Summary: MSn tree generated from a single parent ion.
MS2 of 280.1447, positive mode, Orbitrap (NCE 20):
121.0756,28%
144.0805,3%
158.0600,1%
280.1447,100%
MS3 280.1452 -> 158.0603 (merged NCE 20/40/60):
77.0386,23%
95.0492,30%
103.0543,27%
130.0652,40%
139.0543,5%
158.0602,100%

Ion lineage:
C17H18N3O+ -(C7H10N2)-> C10H8NO+
- Ion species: [M+H]+
- Which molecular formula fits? C17H17N3O
- Class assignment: N-alkylindoles
- What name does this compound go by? Ramosetron
- Report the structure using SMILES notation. Cn1cc(C(=O)C2CCc3nc[nH]c3C2)c2ccccc21
